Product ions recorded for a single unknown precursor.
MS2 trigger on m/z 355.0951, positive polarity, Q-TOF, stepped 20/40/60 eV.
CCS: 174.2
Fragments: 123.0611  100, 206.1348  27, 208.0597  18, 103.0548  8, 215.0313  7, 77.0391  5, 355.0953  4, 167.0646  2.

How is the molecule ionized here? [M+H]+. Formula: C16H19FN2O2S2. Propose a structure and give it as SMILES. c1cnc(C2CCCCN2S(=O)(=O)Cc2ccc(C)c(F)c2)s1.
